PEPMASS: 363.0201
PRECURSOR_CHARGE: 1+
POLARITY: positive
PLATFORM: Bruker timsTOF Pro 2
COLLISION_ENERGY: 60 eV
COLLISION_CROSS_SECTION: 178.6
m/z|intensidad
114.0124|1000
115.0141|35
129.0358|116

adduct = [M+H]+
candidate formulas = C9H16ClF4O4PS (-0.9 ppm), C12H9F3N4O2S2 (+2.5 ppm), C12H12FN2O6PS (-2.6 ppm), C13H9ClF6O3 (-4.5 ppm), C14H14Cl2FN2O2P (-7.1 ppm); 173 CHNOPSFCl formulas within 10 ppm
formula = C12H9F3N4O2S2
precursor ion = C12H10F3N4O2S2+
smiles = CSc1c[nH]nc1NS(=O)(=O)c1ccc(C#N)c(C(F)(F)F)c1
